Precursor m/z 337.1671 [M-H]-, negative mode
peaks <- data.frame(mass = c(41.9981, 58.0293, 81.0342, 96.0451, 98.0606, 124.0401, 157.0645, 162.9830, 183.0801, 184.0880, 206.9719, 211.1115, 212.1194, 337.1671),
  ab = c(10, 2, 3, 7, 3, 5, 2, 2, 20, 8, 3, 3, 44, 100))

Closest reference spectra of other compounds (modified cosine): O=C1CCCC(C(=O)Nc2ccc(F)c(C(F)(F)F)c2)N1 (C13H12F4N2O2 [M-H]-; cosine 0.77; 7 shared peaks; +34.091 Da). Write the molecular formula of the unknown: C19H22N4O2. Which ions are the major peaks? 212.1194 C13H14N3-; 184.0880 C11H10N3-; 183.0801 C11H9N3-; 96.0451 C5H6NO-; 41.9981 CNO-. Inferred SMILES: O=C1CCCC(C(=O)Nc2ccc(-c3ncc4n3CCCC4)cc2)N1. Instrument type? Orbitrap ID-X. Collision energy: merged NCE 20/45/60.
